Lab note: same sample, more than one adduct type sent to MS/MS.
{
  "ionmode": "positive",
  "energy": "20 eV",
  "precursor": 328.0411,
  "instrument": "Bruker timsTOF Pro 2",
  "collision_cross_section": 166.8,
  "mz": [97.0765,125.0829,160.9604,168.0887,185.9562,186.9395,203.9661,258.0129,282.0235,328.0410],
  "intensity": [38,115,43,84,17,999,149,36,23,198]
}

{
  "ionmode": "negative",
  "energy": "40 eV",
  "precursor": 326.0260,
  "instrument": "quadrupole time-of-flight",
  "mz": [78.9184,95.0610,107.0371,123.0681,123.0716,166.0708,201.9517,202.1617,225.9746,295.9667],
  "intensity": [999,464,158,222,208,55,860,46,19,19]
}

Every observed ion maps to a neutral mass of 327.0338 from 328.0411 as [M+H]+, 327.0333 from 326.0260 as [M-H]-.
Q: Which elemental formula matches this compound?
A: C11H14BrN5O2
Q: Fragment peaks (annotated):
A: from the [M-H]- precursor, 201.9517 C6H5BrNO2-, 123.0681 C5H7N4-, 107.0371 C4H3N4-, 78.9184 Br-
Q: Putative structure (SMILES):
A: CCCC(NC(=O)c1oc(Br)cc1C)c1nnn[nH]1
